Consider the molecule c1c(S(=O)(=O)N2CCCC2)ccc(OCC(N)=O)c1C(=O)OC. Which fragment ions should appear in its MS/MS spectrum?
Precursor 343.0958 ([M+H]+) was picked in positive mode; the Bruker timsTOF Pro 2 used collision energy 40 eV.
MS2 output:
70.065 | 84 (C4H8N+); 121.029 | 100 (C7H5O2+); 137.024 | 11; 184.991 | 43 (C7H5O4S+); 254.045 | 21; 254.049 | 66 (C11H12NO4S+); 256.045 | 11; 283.075 | 14 (C12H15N2O4S+)
Collision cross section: 181.5
